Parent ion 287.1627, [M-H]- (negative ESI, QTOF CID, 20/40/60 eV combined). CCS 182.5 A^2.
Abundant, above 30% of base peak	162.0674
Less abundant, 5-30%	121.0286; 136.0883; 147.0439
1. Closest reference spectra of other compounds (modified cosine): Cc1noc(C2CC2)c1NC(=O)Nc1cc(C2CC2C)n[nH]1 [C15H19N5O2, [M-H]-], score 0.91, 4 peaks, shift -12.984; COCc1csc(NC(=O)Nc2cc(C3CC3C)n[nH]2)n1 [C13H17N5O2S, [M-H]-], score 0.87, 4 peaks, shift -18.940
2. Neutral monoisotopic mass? 288.1699
3. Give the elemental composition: C14H20N6O
4. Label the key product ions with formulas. 162.0674 C8H8N3O-; 136.0883 C7H10N3-
5. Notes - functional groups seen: urea, pyrazole
6. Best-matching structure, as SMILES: c1cn(C(C)C)nc1NC(=O)Nc1cc(C2CC2C)n[nH]1
